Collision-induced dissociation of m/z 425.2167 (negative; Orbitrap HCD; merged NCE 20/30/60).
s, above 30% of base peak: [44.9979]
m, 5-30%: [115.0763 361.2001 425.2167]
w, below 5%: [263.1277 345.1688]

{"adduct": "[M+HCOO]-", "neutral_mass": "380.2199", "candidate_formulas": "C15H33FN6S2 (-1.9 ppm), C15H25FN10O (-3.1 ppm), C21H32O6 (-3.7 ppm), C15H30F2N6OS (+4.0 ppm); 19 CHNOPSFCl formulas within 5 ppm", "formula": "C21H32O6", "class": "Organoheterocyclic compounds > Naphthofurans", "smiles": "CCCCCC(=O)OC1C=C2C(=O)OCC2(O)C2(C)CCC(O)C(C)(C)C12"}
